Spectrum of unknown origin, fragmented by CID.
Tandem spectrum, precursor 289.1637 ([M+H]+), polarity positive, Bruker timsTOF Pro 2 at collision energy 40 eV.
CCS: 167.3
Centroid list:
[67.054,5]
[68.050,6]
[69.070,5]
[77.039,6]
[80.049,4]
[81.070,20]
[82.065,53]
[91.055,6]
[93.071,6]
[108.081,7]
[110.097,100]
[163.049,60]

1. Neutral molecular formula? C13H19F3N4
2. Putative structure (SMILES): Cn1nc(C(F)(F)F)cc1CNC1CCNC12CCC2
